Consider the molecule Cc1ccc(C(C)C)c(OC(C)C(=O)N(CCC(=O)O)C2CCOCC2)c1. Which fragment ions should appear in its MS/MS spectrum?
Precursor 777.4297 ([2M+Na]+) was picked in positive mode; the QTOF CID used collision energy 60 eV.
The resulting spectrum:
400.2104 (999), 178.0840 (307), 245.1156 (252), 194.0798 (217), 196.0941 (169), 250.1056 (103), 208.0950 (71), 150.0886 (45)
